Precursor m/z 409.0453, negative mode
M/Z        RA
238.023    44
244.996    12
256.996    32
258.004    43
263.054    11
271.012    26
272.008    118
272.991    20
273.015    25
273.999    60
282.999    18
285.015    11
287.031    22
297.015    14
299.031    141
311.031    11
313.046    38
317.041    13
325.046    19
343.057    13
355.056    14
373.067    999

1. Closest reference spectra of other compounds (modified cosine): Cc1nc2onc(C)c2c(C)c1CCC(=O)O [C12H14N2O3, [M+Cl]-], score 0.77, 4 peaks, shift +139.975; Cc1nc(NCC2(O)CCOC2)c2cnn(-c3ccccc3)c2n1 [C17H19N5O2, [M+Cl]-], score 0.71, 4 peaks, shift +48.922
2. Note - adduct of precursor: [M+Cl]-
3. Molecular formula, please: C15H14ClF3N4O2
4. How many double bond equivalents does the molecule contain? 9
5. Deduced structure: Cc1[nH]c2c(N3CCOC(CO)C3)c(C#N)c(C(F)(F)F)nc2c1Cl
6. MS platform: Orbitrap ID-X, MSn scans merged into one pseudo-MS2
7. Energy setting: merged NCE 15/20/40/60
